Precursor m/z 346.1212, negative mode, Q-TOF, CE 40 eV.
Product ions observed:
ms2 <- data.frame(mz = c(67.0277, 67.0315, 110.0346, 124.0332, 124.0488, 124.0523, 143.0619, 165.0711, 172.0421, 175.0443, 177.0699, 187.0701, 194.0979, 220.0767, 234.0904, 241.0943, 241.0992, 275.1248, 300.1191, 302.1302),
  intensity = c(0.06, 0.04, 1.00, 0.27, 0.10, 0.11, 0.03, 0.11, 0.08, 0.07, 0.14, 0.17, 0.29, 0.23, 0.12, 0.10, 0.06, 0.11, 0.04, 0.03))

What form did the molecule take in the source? [M-H]-
Molecular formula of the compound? C17H18FN3O4
What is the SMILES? COc1c(F)cccc1CC1CCCN1C(=O)c1cc(C(=O)O)[nH]n1
